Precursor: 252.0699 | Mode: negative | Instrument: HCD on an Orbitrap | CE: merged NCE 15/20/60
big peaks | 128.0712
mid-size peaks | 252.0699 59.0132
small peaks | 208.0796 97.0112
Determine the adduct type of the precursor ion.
[M-H]-
Which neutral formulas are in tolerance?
C12H15NO3S (-0.3 ppm), C10H9F2N5O (-1.3 ppm), C7H16ClN5OS (+3.0 ppm); 9 CHNOPSFCl formulas within 5 ppm
Elemental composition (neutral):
C12H15NO3S
What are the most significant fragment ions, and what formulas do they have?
208.0796 C11H14NOS-, 128.0712 C6H10NO2-, 59.0132 C2H3O2-
Neutral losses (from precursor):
CO2 (carbon dioxide) to 208.0796
Diagnostic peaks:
59.0132 = acetate or sugar cross-ring ion
Any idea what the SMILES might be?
O=C(O)CC1CCCN1C(=O)Cc1ccsc1
